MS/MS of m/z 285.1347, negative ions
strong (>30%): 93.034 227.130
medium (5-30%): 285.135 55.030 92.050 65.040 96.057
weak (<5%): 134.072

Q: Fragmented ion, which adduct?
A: [M-H]-
Q: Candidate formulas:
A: C15H18N4O2 (-3.5 ppm), C8H23FN6S2 (+3.5 ppm), C8H23N4O5P (+4.8 ppm); 13 CHNOPSFCl formulas within 5 ppm
Q: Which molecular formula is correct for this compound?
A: C15H18N4O2
Q: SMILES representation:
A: n1c(C)nc2n1CC(NC(=O)COc1ccccc1)CC2
Q: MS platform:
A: Orbitrap ID-X, MSn scans merged into one pseudo-MS2
Q: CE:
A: stepped or merged NCE 20/30/40/60
